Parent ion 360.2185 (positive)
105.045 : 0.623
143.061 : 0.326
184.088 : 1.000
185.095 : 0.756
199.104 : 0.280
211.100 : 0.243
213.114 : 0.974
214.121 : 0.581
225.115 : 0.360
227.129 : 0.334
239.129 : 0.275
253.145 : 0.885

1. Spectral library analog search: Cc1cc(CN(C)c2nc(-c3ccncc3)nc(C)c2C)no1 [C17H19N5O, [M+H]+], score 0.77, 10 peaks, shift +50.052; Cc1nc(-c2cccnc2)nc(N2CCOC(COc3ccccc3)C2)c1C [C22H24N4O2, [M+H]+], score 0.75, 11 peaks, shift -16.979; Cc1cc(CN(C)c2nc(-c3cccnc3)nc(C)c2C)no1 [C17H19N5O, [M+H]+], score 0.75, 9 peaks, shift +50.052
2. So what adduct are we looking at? [M+H]+
3. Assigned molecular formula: C22H25N5
4. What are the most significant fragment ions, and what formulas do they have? 253.145 C15H17N4+, 227.129 C13H15N4+, 225.115 C13H13N4+, 214.121 C12H14N4+, 213.114 C12H13N4+, 185.095 C11H11N3+, 184.088 C11H10N3+, 105.045 C6H5N2+
5. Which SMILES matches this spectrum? Cc1nc(-c2cccnc2)nc(N2CCC(Cc3cccnc3)CC2)c1C
6. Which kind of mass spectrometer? Bruker timsTOF Pro 2
7. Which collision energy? 60 eV
8. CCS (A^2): 184.6
